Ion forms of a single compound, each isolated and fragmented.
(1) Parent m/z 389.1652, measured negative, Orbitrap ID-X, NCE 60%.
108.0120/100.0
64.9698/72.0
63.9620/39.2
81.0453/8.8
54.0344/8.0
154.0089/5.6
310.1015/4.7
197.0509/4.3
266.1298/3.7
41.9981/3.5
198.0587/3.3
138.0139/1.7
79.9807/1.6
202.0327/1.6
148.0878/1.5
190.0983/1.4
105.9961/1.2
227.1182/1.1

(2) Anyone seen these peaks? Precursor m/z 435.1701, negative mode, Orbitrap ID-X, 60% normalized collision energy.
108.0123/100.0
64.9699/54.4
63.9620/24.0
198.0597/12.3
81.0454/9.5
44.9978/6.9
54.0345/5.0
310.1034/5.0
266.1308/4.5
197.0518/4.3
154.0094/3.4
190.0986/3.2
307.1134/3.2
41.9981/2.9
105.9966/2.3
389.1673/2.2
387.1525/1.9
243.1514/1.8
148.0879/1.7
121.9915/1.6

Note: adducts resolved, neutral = 390.1725 from 389.1652 as [M-H]-, 390.1719 from 435.1701 as [M+HCOO]-.
1. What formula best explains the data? C19H26N4O3S
2. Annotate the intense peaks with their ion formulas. from the [M-H]- precursor, 108.0120 C2H6NO2S-; 81.0453 C4H5N2-; 64.9698 HO2S-; 63.9620 O2S-; 54.0344 C3H4N-
3. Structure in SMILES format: CCNS(=O)(=O)c1ccc(C)c(C(=O)N2CCCCC2c2ccnn2C)c1
